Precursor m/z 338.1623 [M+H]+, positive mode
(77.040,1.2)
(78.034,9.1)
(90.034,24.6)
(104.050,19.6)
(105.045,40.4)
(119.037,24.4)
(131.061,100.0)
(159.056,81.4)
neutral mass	337.1539
formula	C18H19N5O2
fragments	159.056 C9H7N2O+; 131.061 C8H7N2+; 105.045 C6H5N2+; 78.034 C5H4N+
smiles	Cc1nc(C(=O)N2CCCC2c2noc(C3CC3)n2)c2ccccn12
instrument	Bruker timsTOF Pro 2
collision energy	60 eV
ccs	180.6
